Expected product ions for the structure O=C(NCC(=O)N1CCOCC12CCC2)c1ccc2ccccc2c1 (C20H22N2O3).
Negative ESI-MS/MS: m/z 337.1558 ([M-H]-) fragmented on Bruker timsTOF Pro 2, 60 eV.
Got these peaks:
s (above 30% of base peak): m/z 127.0548
m (5-30%): m/z 166.0673; 182.0603; 98.0607
w (below 5%): m/z 157.0647; 152.0497; 184.0784; 155.0494
CCS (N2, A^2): 187.4
